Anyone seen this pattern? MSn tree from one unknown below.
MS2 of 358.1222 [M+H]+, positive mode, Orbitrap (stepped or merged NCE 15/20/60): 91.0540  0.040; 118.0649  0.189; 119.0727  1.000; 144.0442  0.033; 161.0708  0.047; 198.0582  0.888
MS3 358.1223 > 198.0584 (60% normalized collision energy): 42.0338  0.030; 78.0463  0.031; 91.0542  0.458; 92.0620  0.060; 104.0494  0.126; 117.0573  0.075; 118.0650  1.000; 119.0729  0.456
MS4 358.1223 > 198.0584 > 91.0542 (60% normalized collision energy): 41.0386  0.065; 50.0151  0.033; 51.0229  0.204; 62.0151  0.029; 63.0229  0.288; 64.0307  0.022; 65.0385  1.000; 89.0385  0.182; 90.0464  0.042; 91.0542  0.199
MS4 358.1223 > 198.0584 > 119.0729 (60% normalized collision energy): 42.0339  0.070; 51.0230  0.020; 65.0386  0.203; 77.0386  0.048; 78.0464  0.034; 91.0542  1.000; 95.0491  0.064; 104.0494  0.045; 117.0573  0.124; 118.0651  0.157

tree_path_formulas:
C18H20N3O3S+ -(C9H8N2O)-> C9H12NO2S+ -(C2H5NO2S)-> C7H7+
C18H20N3O3S+ -(C9H8N2O)-> C9H12NO2S+ -(CH3O2S)-> C8H9N+
What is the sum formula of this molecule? C18H19N3O3S. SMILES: CC(NC(=O)c1cccc(CC#N)c1)c1ccccc1NS(C)(=O)=O.
